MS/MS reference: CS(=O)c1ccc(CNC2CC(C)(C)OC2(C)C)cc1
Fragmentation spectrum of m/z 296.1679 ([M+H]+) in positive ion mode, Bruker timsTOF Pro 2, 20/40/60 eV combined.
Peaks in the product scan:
77.0387:9 90.0471:4 105.0707:2 107.0500:100 138.0141:19 153.0378:43 207.0713:5 222.0954:14 225.0822:3 240.1060:79 242.1033:6 296.1676:2
CCS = 177.0
